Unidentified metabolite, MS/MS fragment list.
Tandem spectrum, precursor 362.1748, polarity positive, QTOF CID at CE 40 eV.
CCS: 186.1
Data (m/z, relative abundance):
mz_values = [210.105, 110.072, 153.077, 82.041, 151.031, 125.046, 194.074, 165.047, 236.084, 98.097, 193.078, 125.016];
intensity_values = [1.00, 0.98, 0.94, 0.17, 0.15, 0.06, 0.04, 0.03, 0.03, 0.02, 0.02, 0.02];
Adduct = [M+H]+
Neutral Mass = 361.1669
Precursor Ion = C18H25ClN5O+
Fragments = 210.105 C12H17ClN+; 153.077 C6H9N4O+; 110.072 C5H8N3+
Formula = C18H24ClN5O
Rdbe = 9
Groups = urea, benzene ring, piperidine, aryl chloride
Smiles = c1ccc(Cl)cc1C1(C)CCN(C(=O)NCc2ncnn2CC)CC1
Name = 4-(3-chlorophenyl)-N-[(1-ethyl-1H-1,2,4-triazol-5-yl)methyl]-4-methylpiperidine-1-carboxamide
